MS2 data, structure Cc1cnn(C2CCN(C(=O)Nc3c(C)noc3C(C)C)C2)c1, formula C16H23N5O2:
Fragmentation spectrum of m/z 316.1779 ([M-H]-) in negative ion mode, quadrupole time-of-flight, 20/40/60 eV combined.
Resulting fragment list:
81.046/100% 316.179/39% 275.152/38% 166.075/35% 150.103/18% 234.125/10% 272.189/9% 126.055/7% 138.079/7% 246.137/6% 123.056/6% 206.093/6% 124.029/4% 106.041/4% 190.134/4% 96.033/3% 193.098/2%
Ion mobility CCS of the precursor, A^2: 180.2
